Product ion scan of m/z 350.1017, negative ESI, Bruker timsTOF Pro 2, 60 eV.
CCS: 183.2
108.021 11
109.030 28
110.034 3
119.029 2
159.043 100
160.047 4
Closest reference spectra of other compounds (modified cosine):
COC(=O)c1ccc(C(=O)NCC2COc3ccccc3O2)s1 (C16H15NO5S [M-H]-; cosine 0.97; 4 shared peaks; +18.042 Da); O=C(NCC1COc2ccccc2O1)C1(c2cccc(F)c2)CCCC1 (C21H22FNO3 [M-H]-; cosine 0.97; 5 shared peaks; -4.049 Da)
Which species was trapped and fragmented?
[M-H]-
Neutral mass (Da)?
351.1082
Candidate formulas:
C18H16F3NO3 (+2.1 ppm), C11H13F4N7O2 (+6.5 ppm), C13H14F5N5O (-8.2 ppm); 88 CHNOPSFCl formulas within 10 ppm
Elemental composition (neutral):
C18H16F3NO3
Best-matching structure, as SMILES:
O=C(Cc1cccc(C(F)(F)F)c1)NCC1COc2ccccc2O1
